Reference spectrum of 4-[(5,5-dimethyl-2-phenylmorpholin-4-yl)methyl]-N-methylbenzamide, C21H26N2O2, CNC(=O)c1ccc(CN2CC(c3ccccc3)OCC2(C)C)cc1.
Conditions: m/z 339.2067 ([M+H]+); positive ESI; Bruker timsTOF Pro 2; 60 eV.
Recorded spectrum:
{"MZ": [120.0810, 91.0546, 90.0468, 118.0418, 107.0498, 119.0734, 77.0391, 148.0766, 103.0552, 105.0596, 89.0390], "ab": [100, 8, 7, 6, 5, 4, 4, 3, 2, 2, 2]}
Ion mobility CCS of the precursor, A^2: 188.2
